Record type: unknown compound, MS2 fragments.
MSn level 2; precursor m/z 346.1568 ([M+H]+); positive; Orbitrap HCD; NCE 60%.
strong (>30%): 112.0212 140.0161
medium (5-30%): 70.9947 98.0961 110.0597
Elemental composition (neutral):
C18H23N3O2S
Molecular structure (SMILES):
Cc1nc(C)c(C(=O)N2CCC(COc3ncccc3C)CC2)s1
